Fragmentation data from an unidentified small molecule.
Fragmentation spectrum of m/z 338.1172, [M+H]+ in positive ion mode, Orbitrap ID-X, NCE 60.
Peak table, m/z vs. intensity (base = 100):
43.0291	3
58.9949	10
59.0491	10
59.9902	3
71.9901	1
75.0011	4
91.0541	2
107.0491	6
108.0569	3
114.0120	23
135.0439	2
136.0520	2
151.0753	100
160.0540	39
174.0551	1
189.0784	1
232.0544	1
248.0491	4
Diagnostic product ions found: 107.0491 = hydroxybenzyl
Formula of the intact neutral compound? C15H19N3O4S
From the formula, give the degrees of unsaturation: 8
Any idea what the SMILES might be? CCOCc1nnc(NC(=O)Cc2ccc(OC)c(OC)c2)s1
